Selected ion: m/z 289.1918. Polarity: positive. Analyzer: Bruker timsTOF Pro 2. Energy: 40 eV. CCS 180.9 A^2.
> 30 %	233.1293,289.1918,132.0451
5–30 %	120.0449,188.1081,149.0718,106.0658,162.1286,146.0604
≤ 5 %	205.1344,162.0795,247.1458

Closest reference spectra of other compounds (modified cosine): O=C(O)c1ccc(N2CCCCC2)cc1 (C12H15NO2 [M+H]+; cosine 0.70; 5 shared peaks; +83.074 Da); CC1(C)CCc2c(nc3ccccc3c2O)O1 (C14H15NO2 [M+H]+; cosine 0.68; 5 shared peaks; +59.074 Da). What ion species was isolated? [M+H]+. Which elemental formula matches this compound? C17H24N2O2. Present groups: amide; aniline nitrogen; benzene ring; piperidine. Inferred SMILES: O=C(NC1CCCOC1)c1ccc(N2CCCCC2)cc1.
